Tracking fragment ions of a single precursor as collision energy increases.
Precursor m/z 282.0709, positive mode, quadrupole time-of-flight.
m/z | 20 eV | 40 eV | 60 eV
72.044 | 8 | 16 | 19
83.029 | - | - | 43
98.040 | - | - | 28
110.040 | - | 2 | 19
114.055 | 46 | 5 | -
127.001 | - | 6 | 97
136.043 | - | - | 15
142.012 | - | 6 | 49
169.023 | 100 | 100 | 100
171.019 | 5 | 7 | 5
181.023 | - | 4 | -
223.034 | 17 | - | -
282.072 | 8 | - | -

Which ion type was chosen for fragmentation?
[M+H]+
Formula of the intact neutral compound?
C12H12FN3O2S
Resolved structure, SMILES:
CC(=O)NCCC(=O)Nc1nc2ccc(F)cc2s1
